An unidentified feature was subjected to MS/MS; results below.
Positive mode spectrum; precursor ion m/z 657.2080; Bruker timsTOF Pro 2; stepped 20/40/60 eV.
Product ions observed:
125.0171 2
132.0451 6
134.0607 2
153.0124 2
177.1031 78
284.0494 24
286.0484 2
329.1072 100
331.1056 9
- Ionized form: [2M+H]+
- Which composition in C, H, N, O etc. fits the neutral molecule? C16H16N4O2S
- Assigned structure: CN(C)C(=O)c1cccc(NCc2nc(-c3cccs3)no2)c1
